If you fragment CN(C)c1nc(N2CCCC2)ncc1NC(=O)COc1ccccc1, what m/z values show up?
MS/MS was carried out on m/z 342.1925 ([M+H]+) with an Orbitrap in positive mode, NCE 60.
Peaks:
LARGE [over 30%]: 151.0737 164.0928 [C7H10N5+] 178.1084 [C8H12N5+] 179.1162 [C8H13N5+] 194.1396 [C9H16N5+] 206.1034 [C9H12N5O+] 206.1398 [C10H16N5+] 220.1555 [C11H18N5+] 234.1347 [C11H16N5O+] 248.1502 [C12H18N5O+] | MEDIUM [5 to 30%]: 138.0897 [C6H10N4+] 152.1053 [C7H12N4+]
